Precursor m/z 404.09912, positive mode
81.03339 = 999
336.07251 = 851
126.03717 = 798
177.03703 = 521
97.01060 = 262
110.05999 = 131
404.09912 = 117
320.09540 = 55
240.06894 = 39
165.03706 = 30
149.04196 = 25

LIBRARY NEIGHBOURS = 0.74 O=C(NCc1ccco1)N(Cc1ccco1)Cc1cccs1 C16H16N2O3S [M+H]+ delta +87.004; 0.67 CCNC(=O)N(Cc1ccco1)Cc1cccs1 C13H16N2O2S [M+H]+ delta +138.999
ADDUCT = [M+H]+
FORMULA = C20H21NO4S2
SMILES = CS(=O)(=O)c1ccc(CCC(=O)N(Cc2ccsc2)Cc2ccco2)cc1
INSTRUMENT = Orbitrap ID-X
COLLISION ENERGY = 15% (normalized)
